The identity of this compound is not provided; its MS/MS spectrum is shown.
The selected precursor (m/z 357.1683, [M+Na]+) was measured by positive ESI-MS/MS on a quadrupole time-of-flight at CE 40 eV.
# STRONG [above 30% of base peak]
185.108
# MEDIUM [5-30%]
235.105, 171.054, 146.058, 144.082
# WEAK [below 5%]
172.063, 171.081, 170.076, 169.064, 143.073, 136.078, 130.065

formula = C20H22N4O
smiles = CNC(=O)c1ccccc1NCc1ccc(-n2nc(C)cc2C)cc1
